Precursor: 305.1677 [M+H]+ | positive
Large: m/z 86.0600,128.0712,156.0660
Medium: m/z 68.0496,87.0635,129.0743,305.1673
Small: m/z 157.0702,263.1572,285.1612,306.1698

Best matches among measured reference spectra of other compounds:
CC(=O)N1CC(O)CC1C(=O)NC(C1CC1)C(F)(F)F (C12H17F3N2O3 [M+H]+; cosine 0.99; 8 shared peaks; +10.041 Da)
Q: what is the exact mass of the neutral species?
304.1598
Possible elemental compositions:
C14H22F2N2O3 (+1.9 ppm), C18H25O2P (+4.0 ppm), C12H22ClFN6 (+8.5 ppm), C20H20N2O (+9.4 ppm), C12H21F5N2O (+9.9 ppm); 26 CHNOPSFCl formulas within 10 ppm
So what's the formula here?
C14H22F2N2O3
What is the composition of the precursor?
C14H23F2N2O3+
Annotation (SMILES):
CC(=O)N1CC(O)CC1C(=O)NCC1CCC(F)(F)CC1
Instrument:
Bruker timsTOF Pro 2
Which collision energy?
20/40/60 eV combined
Collision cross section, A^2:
166.5
